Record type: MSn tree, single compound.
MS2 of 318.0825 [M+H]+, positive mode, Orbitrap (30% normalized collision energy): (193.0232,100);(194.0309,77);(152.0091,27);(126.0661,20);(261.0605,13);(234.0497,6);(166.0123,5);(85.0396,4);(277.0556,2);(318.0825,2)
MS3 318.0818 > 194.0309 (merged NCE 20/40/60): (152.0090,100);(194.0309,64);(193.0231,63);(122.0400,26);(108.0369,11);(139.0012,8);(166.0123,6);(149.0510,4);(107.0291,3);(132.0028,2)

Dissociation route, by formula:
C14H13FN5OS+ -(C5H6N3O)-> C9H7FN2S+
Formula: C14H12FN5OS
Smiles: CC(=NNc1nc(-c2ccc(F)cc2)cs1)c1nonc1C
Name: N-[4-(4-Fluoro-phenyl)-3H-thiazol-2-ylidene]-N'-[1-(4-methyl-furazan-3-yl)-ethylidene]-hydrazine
